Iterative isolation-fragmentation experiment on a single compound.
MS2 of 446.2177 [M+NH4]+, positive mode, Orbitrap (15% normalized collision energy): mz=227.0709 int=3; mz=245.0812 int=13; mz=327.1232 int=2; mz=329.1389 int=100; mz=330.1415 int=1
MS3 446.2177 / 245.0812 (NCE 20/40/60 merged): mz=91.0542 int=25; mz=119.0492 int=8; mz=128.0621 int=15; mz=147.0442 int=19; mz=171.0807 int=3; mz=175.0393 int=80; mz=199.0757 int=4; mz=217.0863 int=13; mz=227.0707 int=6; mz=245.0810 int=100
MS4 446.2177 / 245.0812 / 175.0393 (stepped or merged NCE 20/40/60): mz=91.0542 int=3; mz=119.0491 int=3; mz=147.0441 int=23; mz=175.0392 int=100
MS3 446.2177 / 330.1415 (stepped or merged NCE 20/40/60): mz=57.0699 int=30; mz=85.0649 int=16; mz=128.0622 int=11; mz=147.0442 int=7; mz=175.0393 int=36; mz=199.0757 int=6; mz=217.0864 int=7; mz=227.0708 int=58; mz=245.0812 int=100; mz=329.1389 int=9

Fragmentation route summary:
C24H32NO7+, minus C10H19NO3 gives C14H13O4+, minus C4H6O gives C10H7O3+
{"formula": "C24H28O7", "class": "Phenylpropanoids and polyketides > Coumarins and derivatives > Pyranocoumarins", "name": "[8,8-dimethyl-10-(3-methylbut-2-enoyloxy)-2-oxo-9,10-dihydropyrano[2,3-f]chromen-9-yl] 3-methylbutanoate", "smiles": "CC(C)=CC(=O)OC1c2c(ccc3ccc(=O)oc23)OC(C)(C)C1OC(=O)CC(C)C"}
